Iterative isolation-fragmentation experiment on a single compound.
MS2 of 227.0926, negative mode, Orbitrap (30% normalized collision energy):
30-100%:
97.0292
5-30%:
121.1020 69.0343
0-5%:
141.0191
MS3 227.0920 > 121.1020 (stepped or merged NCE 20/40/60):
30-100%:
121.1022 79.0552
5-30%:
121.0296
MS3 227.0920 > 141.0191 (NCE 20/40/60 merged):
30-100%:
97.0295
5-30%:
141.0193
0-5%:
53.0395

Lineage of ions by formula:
C11H15O5- -(C2H2O5)-> C9H13-
C11H15O5- -(C5H10O)-> C6H5O4-
Question: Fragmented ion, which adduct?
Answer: [M-H]-
Question: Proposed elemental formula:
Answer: C11H16O5
Question: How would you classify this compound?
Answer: Dihydrofurans / Furanones
Question: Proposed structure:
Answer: CCCCC(O)C1OC(=O)C(C)=C1C(=O)O
Question: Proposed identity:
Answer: Aspertamarinoic acid
